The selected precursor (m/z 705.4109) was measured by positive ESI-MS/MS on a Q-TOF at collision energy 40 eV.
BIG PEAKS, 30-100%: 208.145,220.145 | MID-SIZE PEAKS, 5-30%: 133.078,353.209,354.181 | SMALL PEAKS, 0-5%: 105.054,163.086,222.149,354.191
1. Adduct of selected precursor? [2M+H]+
2. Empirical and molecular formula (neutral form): C19H24N6O
3. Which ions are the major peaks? 353.209 C19H25N6O+, 220.145 C12H18N3O+, 208.145 C11H18N3O+, 133.078 C8H9N2+
4. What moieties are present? lactam; nitrile; pyridine; pyrazole
5. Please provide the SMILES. CCN1C(=O)CCC(CNc2nc(C)ccc2C#N)C1c1cnn(C)c1
